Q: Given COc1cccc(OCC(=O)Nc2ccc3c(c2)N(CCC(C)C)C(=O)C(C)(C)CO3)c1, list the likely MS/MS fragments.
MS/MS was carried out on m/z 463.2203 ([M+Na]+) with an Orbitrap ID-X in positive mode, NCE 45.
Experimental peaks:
84.080 11 C5H10N+
227.079 100 C11H12N2NaO2+
298.166 29
316.176 11 C16H25N2NaO3+
392.135 9 C20H21N2NaO5+
463.220 48 C25H32N2NaO5+
